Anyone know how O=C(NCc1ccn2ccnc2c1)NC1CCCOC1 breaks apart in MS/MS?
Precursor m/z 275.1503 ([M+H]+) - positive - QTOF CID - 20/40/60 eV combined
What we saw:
ions = [
    (119.0613, 0.043, "C7H7N2+"),
    (131.0612, 0.126, "C8H7N2+"),
    (132.0690, 0.487, "C8H8N2+"),
    (148.0883, 0.030, "C8H10N3+"),
    (174.0670, 1.000, "C9H8N3O+"),
    (275.1507, 0.897, "C14H19N4O2+")
]
CCS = 166.9
